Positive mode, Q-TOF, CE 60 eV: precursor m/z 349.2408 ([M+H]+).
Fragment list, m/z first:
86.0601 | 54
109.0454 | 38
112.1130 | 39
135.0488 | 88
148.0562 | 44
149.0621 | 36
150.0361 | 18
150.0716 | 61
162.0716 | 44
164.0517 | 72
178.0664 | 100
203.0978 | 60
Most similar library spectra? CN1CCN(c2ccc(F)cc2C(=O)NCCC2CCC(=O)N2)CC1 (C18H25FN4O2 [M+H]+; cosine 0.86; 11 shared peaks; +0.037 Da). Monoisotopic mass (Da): 348.2325. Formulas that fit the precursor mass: C17H34FN2O2P (-1.9 ppm), C18H34ClFN2O (-2.4 ppm), C19H29FN4O (+2.8 ppm), C9H27F3N10O (+4.0 ppm), C14H29F5N4 (+6.6 ppm); 19 CHNOPSFCl formulas within 10 ppm. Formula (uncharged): C19H29FN4O. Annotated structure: CCN1CCC(NC(=O)c2cc(F)ccc2N2CCN(C)CC2)CC1. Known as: N-(1-ethylpiperidin-4-yl)-5-fluoro-2-(4-methylpiperazin-1-yl)benzamide.
